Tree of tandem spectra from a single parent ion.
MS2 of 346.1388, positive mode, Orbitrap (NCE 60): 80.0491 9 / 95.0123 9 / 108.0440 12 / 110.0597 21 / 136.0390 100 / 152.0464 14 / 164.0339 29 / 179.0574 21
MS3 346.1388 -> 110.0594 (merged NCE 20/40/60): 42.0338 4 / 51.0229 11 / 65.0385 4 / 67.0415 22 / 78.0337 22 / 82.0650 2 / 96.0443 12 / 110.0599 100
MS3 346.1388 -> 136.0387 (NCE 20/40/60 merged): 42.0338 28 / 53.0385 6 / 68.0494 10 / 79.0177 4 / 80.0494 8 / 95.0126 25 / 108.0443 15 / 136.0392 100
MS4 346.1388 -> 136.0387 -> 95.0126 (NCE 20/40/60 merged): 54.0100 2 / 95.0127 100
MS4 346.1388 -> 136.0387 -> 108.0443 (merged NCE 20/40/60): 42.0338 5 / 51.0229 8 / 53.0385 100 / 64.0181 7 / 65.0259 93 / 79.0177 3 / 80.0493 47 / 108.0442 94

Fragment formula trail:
C17H20N3O5+ -(C11H12N2O4)-> C6H8NO+
C17H20N3O5+ -(C10H14N2O3)-> C7H6NO2+ -(C2H3N)-> C5H3O2+
C17H20N3O5+ -(C10H14N2O3)-> C7H6NO2+ -(CO)-> C6H6NO+
Determine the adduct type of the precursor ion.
[M+H]+
Which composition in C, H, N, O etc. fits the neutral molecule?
C17H19N3O5
Top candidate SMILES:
COc1cc(OC)c(OC)cc1C=NNC(=O)c1ccc(=O)n(C)c1
